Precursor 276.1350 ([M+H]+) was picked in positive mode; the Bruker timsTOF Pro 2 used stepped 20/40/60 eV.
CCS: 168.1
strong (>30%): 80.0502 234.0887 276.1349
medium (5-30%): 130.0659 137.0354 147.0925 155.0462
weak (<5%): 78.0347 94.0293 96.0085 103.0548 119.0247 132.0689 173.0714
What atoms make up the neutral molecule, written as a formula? C14H17N3O3
Any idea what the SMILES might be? CC1=C(C(=O)OC(C)C)C(c2cccnc2)NC(=O)N1
